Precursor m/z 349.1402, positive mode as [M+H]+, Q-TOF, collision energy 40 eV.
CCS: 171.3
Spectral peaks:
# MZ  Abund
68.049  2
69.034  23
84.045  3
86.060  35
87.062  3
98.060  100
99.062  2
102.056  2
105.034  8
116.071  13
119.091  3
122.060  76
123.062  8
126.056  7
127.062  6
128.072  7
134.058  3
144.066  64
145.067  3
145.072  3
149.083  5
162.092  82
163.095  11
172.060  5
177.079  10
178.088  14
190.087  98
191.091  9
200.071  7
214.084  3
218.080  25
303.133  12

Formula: C17H20N2O6
Smiles: O=C(O)C1CN(C(=O)COc2cccc(N3CCCC3=O)c2)CCO1
